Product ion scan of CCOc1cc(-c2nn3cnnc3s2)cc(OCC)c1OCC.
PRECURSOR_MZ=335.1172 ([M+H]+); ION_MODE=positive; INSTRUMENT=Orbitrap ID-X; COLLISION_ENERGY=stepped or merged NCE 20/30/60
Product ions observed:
- over 30%: 335.117 [C15H19N4O3S+] 207.089 151.026
- 5 to 30%: 277.039 [C11H9N4O3S+] 261.044 [C11H9N4O2S+] 235.120 221.013 205.018 179.058 79.054
- up to 5%: 307.086 [C13H15N4O3S+] 233.013 165.029 150.018 125.059 107.049
